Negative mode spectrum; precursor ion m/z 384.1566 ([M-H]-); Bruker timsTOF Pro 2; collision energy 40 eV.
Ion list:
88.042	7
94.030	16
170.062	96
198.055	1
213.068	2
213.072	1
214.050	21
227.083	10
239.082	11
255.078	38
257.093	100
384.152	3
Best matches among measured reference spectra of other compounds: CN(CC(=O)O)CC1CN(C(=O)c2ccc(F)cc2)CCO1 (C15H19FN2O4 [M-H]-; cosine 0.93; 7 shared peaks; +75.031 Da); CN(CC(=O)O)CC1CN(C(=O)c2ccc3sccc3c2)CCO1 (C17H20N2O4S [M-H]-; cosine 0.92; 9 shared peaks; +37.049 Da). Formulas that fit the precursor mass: C20H23N3O5 (+0.3 ppm), C15H29FNO7P (-7.0 ppm), C16H33ClNO3PS (+8.2 ppm); 89 CHNOPSFCl formulas within 10 ppm. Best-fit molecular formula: C20H23N3O5. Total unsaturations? 11. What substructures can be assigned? carboxylic acid, amide, tertiary amine, benzene ring, pyridine, morpholine. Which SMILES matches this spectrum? CN(CC(=O)O)CC1CN(C(=O)c2ccc(Oc3cccnc3)cc2)CCO1.
